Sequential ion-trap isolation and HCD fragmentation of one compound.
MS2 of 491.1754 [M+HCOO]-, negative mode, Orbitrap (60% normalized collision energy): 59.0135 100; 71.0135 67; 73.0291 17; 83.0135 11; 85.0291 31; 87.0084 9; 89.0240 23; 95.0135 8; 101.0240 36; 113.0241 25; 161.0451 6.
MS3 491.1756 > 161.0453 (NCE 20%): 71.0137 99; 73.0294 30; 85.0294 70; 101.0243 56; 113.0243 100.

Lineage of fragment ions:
C21H31O13- -(C15H22O8)-> C6H9O5-
Neutral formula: C20H30O11. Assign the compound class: Organic oxygen compounds > Organooxygen compounds > Carbohydrates and carbohydrate conjugates. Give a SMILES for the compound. OCC1OC(OC2C(OCCc3ccccc3)OC(CO)C(O)C2O)C(O)C(O)C1O. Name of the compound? Phenethyl sophoroside.
